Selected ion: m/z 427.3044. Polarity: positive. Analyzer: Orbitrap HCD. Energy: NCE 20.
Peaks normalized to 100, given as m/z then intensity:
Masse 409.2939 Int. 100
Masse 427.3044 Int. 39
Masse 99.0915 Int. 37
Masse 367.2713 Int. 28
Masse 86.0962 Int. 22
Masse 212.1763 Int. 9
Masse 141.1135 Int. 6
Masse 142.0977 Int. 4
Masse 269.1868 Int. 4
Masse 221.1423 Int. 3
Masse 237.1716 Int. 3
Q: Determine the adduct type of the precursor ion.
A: [M+H]+
Q: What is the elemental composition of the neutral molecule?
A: C20H38N6O4
Q: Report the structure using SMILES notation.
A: CC(=O)NC(CC(C)C)C(=O)NC(CC(C)C)C(=O)NC(C=O)CCCN=C(N)N
Q: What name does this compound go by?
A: Leupeptin
Q: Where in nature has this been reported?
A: Streptomyces exfoliatus, Streptomyces roseus, Streptomyces mobaraensis, Streptomyces lavendulae
